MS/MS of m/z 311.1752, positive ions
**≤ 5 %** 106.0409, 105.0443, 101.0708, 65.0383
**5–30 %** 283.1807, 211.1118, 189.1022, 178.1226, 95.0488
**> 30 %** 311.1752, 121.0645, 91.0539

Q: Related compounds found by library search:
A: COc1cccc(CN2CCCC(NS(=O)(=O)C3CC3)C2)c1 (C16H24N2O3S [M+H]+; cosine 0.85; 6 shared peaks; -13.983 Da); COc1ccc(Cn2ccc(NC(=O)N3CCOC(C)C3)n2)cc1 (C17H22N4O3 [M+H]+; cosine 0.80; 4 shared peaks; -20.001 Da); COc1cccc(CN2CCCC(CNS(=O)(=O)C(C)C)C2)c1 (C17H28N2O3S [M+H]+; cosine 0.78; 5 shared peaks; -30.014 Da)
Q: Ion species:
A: [M+H]+
Q: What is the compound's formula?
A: C19H22N2O2
Q: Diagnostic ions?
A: 91.0539 = benzyl/tropylium
Q: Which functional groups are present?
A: lactam, methoxy, tertiary amine, benzene ring, piperazine
Q: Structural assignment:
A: COc1cccc(CN2CCN(Cc3ccccc3)C(=O)C2)c1
Q: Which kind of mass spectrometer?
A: Orbitrap ID-X
Q: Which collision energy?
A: stepped or merged NCE 15/20/30/60
